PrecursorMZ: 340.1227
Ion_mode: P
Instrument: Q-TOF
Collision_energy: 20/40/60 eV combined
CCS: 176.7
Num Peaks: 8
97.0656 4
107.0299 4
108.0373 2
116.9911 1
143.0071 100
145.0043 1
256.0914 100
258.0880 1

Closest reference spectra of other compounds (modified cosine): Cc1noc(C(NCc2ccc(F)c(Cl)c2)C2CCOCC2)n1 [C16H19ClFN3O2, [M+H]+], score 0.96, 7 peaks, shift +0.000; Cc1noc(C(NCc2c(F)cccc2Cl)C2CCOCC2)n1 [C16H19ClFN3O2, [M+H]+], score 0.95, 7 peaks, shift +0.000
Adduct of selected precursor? [M+H]+
Formula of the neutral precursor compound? C16H19ClFN3O2
Putative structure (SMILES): Cc1noc(C(NCc2ccc(Cl)c(F)c2)C2CCOCC2)n1
